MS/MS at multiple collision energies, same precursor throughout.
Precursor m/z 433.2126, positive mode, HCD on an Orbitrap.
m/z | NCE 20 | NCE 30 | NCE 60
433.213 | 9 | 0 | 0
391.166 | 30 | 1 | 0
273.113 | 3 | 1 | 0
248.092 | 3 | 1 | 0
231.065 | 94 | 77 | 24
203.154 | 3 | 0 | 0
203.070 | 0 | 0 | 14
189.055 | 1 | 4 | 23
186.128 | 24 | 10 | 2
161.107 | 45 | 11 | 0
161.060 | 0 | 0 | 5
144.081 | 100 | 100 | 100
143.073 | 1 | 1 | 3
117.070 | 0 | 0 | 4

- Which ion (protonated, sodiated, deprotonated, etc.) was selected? [M+H]+
- Fragment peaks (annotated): 391.166 C23H23N2O4+; 231.065 C13H11O4+; 203.070 C12H11O3+; 189.055 C11H9O3+; 161.107 C10H13N2+; 144.081 C10H10N+
- What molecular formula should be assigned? C26H28N2O4
- What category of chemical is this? Phenylpropanoids and polyketides / Coumarins and derivatives
- Give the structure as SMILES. Cc1cc(=O)oc2cc(OC(C)C)c(CCC(=O)NCCc3c[nH]c4ccccc34)cc12
